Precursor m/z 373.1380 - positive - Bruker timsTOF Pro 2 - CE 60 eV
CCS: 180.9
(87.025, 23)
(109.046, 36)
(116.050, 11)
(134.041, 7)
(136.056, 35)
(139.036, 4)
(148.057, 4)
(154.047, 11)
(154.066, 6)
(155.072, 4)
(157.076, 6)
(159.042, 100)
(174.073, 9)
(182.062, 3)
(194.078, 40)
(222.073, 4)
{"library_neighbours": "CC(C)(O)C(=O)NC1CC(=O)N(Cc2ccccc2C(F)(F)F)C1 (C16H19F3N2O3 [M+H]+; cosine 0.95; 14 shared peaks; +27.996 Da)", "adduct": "[M+H]+", "neutral_mass": "372.1297", "candidate_formulas": "C17H19F3N2O4 (+2.8 ppm), C16H17FN8S (+7.1 ppm), C12H22F2N4O5S (+7.6 ppm), C16H25N2O4PS (+9.3 ppm); 107 CHNOPSFCl formulas within 10 ppm", "formula": "C17H19F3N2O4", "smiles": "CC(C)(C(=O)O)C(=O)NC1CC(=O)N(Cc2ccccc2C(F)(F)F)C1"}
